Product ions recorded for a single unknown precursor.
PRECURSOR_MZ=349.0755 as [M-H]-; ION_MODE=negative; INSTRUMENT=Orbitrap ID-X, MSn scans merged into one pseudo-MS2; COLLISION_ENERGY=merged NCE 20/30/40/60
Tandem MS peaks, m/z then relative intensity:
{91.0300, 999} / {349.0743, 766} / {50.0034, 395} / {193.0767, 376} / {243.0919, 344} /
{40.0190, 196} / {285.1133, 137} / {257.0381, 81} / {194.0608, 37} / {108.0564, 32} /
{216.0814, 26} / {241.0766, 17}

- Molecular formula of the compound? C18H14N4O2S
- Identify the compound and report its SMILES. c1cc(C#N)ccc1-c1ccc(S(=O)(=O)Nc2cccc(N)n2)cc1
